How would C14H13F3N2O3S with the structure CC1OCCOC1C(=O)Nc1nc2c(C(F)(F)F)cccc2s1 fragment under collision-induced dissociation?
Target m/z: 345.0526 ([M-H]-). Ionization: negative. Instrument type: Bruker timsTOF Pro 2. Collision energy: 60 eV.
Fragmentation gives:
large, 30-100% | 215.9978	217.0053 [C8H4F3N2S-]
medium, 5-30% | 168.9803	169.9866	188.9867
small, 0-5% | 149.9813	156.9864 [C8HN2S-]
Collision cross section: 173.9
